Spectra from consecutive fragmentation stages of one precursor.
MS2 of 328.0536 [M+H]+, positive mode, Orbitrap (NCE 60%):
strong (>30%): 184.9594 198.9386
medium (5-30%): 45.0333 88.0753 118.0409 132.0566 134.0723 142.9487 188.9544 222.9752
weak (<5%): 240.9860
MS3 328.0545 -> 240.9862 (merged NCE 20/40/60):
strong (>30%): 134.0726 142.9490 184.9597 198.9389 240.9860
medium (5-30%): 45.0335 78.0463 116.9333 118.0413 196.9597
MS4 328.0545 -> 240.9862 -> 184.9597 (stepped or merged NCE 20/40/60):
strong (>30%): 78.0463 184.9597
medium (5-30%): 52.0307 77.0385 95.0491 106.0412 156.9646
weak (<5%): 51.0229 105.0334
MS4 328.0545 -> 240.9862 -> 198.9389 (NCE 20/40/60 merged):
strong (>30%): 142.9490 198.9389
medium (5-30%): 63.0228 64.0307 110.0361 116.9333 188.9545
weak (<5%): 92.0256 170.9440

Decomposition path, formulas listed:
C14H19BrNO3+ -(C4H9NO)-> C10H10BrO2+ -(C3H4O)-> C7H6BrO+
C14H19BrNO3+ -(C4H9NO)-> C10H10BrO2+ -(C3H6)-> C7H4BrO2+
Best-fit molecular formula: C14H18BrNO3. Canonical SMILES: CCCOc1ccc(Br)cc1C(=O)N1CCOCC1.
